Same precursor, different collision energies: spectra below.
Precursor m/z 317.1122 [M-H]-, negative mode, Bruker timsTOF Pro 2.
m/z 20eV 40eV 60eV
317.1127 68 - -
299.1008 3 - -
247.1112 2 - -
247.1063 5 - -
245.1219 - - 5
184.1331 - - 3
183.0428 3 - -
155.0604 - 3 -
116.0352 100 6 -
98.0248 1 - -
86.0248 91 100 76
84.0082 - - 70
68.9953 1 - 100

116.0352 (C4H6NO3-) dominates at low energy and 68.9953 (CF3-) at high energy.
FRAGMENTS	116.0352 C4H6NO3-; 86.0248 C3H4NO2-; 84.0082 C3H2NO2-; 68.9953 CF3-
FORMULA	C14H17F3N2O3
SMILES	O=C(NC(CO)CO)NC1(C(F)(F)F)CCc2ccccc21
